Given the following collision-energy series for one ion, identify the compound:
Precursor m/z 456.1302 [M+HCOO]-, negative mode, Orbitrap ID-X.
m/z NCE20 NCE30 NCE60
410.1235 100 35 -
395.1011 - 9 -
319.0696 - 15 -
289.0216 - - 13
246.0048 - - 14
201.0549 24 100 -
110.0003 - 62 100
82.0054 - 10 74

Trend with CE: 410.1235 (C22H20NO7-) dominant early, 110.0003 (C5H2O3-) dominant late.
- Assign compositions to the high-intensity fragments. 410.1235 C22H20NO7-, 319.0696 C15H13NO7-, 201.0549 C12H9O3-, 110.0003 C5H2O3-, 82.0054 C4H2O2-
- Elemental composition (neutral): C22H21NO7
- Best-matching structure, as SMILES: COc1cc(NC(=O)c2cc(=O)c(OCc3ccccc3)co2)cc(OC)c1OC
